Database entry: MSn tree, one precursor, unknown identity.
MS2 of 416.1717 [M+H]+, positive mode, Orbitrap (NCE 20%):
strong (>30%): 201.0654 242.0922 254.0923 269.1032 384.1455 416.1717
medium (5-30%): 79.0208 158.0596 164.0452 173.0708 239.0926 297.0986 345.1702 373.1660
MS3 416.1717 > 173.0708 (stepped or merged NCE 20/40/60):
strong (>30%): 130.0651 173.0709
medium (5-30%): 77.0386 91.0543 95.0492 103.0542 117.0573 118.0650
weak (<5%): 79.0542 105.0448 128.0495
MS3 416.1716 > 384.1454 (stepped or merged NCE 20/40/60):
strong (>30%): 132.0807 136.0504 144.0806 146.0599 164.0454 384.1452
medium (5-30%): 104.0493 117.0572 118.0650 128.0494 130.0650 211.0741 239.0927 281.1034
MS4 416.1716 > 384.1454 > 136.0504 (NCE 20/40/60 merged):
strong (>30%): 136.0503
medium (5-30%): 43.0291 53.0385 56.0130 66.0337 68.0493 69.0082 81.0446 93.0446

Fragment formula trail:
C23H22N5O3+ -(CH4O)-> C22H18N5O2+
Formula: C23H21N5O3
Smiles: COCc1cc2nn(CC(=O)N3CCc4ccccc43)c(=O)n2c(-c2ccccc2)n1
